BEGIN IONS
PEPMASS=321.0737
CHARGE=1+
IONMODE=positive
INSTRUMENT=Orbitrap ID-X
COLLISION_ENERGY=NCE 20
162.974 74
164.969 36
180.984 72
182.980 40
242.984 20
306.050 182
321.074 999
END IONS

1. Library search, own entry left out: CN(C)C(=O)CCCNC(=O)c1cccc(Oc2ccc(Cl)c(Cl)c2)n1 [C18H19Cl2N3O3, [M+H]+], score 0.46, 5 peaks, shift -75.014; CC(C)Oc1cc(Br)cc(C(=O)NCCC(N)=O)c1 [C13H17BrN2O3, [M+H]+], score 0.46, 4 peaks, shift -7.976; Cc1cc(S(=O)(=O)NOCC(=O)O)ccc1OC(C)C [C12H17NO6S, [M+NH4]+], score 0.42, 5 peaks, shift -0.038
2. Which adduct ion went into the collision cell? [M+Na]+
3. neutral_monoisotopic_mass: 298.0841
4. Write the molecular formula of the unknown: C17H14O5
5. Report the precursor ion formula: C17H14NaO5+
6. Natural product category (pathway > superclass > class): Shikimates and Phenylpropanoids; Flavonoids
7. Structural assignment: COc1cc2oc(-c3ccccc3)cc(=O)c2c(O)c1OC
8. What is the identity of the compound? Mosloflavone
9. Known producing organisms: Muntingia calabura, Mosla soochowensis, Mosla soochouensis and 3 more
